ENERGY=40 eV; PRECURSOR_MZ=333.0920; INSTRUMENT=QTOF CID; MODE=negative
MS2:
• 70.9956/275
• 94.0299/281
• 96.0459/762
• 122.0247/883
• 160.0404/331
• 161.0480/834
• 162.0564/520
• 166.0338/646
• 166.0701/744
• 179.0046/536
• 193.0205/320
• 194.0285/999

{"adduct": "[M-H]-", "formula": "C16H18N2O4S", "smiles": "Cc1nc(C2CCCC2)sc1C(=O)NCc1ccc(C(=O)O)o1"}
